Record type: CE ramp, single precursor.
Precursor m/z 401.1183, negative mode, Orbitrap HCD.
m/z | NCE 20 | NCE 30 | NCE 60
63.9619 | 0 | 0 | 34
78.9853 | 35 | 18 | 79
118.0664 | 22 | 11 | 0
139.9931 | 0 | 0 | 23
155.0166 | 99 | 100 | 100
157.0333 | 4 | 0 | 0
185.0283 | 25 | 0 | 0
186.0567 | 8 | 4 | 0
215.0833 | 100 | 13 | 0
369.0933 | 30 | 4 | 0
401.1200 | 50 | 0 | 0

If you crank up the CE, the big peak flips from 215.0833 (C12H11N2O2-) to 155.0166 (C7H7O2S-).
Question: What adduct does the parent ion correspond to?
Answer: [M-H]-
Question: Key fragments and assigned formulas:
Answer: 369.0933 C19H17N2O4S-; 215.0833 C12H11N2O2-; 185.0283 C8H9O3S-; 155.0166 C7H7O2S-; 139.9931 C6H4O2S-; 118.0664 C8H8N-; 78.9853 CH3O2S-; 63.9619 O2S-
Question: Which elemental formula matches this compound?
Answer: C20H22N2O5S
Question: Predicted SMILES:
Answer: COc1ccc(S(C)(=O)=O)cc1C(=O)NC1CCN(Cc2ccccc2)C1=O
